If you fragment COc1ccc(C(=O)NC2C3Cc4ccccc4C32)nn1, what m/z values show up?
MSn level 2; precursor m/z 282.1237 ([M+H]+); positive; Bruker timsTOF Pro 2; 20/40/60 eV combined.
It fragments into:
MZ = 81.0450 82.0291 83.0243 94.0167 109.0401 115.0546 117.0704 127.0547 128.0625 129.0702 137.0350 154.0615 166.0616 264.1122 282.1239
Int. = 7 4 2 3 19 2 7 15 38 100 26 4 28 2 35
assignment = [C4H5N2+] [C4H4NO+] - [C4H2N2O+] [C5H5N2O+] [C9H7+] [C9H9+] [C10H7+] [C10H8+] [C10H9+] [C6H5N2O2+] [C6H8N3O2+] [C7H8N3O2+] [C16H14N3O+] [C16H16N3O2+]
